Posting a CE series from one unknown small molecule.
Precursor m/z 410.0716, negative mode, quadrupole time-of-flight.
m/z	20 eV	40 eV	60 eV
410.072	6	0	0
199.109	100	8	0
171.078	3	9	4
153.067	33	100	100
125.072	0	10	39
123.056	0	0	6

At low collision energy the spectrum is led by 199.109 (C9H15N2O3-); at high energy, 153.067 (C7H9N2O2-) takes over.
1. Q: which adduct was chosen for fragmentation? [M-H]-
2. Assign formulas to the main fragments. 199.109 C9H15N2O3-; 153.067 C7H9N2O2-; 125.072 C6H9N2O-
3. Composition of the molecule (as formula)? C17H22BrN3O4
4. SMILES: c1ccc(Br)cc1CNC(=O)N1CCCC1C(=O)NCC(=O)OCC
5. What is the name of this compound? ethyl 2-{[(2S)-1-{[(3-bromophenyl)methyl]carbamoyl}pyrrolidin-2-yl]formamido}acetate
